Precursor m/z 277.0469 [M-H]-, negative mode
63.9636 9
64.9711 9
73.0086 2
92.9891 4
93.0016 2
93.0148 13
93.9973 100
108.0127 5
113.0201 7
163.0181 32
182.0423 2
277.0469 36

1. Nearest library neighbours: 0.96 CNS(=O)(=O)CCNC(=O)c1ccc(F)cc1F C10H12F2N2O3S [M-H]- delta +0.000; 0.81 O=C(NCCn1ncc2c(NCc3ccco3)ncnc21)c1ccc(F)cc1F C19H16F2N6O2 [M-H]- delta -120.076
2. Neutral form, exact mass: 278.0537
3. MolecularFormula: C10H12F2N2O3S
4. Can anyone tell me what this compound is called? 2,5-difluoro-N-[2-(methylsulfamoyl)ethyl]benzamide
5. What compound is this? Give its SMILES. CNS(=O)(=O)CCNC(=O)c1cc(F)ccc1F
6. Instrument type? Bruker timsTOF Pro 2
7. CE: stepped 20/40/60 eV
8. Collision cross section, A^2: 155.2
